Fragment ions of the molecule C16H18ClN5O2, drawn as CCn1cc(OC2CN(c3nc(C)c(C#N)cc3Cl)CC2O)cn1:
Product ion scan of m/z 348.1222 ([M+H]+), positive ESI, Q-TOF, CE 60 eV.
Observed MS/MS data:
strong (>30%): 123.995 [C6H3ClN+] 151.007 [C7H4ClN2+] 155.061 156.067 180.034 [C8H7ClN3+] 183.080 191.035 192.033 [C9H7ClN3+] 218.049 [C11H9ClN3+]
medium (5-30%): 85.041 [C3H5N2O+] 113.072 [C5H9N2O+] 115.030 [C7H3N2+] 117.046 128.051 153.022 [C7H6ClN2+] 157.066 167.026 167.048 182.072 [C11H8N3+] 220.064 [C11H11ClN3+]
Ion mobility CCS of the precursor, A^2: 186.9
